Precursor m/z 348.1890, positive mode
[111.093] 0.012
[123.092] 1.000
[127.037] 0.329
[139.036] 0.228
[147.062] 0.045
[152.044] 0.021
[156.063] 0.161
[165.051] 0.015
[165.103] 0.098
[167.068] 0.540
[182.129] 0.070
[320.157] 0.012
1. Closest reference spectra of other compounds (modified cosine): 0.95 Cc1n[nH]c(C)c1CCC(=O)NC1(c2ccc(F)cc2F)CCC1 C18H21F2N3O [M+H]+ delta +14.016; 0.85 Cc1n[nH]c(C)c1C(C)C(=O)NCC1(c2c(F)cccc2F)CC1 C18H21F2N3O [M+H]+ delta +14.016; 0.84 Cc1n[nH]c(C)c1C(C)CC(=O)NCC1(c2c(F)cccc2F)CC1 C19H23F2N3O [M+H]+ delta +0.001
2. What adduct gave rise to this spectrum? [M+H]+
3. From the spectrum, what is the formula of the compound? C19H23F2N3O
4. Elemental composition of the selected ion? C19H24F2N3O+
5. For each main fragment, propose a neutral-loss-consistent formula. 167.068 C10H9F2+; 139.036 C8H5F2+; 127.037 C7H5F2+
6. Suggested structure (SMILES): Cc1nn(C)c(C)c1CCC(=O)NC1(c2ccc(F)cc2F)CCC1
7. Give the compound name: N-[1-(2,4-difluorophenyl)cyclobutyl]-3-(1,3,5-trimethyl-1H-pyrazol-4-yl)propanamide
8. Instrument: Bruker timsTOF Pro 2
9. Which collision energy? 40 eV
10. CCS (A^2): 173.1
